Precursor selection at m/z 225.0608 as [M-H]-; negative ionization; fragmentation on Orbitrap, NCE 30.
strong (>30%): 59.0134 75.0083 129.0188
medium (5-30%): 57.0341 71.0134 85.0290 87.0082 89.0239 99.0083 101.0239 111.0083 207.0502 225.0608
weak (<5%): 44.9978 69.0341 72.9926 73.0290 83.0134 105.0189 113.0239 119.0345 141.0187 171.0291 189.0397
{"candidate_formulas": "C6H9F3N4O2 (+1.4 ppm), C8H15FO4S (+2.5 ppm), C9H11FN4S (-3.4 ppm), C7H14O8 (-3.5 ppm), C10H17Cl2F (-4.7 ppm); 8 CHNOPSFCl formulas within 5 ppm", "formula": "C7H14O8", "fragments": "129.0188 C5H5O4-, 75.0083 C2H3O3-, 59.0134 C2H3O2-", "diagnostic_ions": "59.0134 = acetate or sugar cross-ring ion", "smiles": "OCC(O)C(O)C(O)C(O)C(O)C(=O)O", "name": "Glucoheptonic acid"}
